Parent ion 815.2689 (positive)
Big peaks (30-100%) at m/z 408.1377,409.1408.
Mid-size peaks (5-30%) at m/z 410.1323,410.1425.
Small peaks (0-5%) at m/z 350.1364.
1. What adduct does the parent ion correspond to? [2M+H]+
2. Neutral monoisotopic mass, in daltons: 407.1304
3. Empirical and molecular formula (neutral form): C22H21N3O3S
4. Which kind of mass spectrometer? Bruker timsTOF Pro 2
5. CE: 40 eV
6. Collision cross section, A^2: 270.3
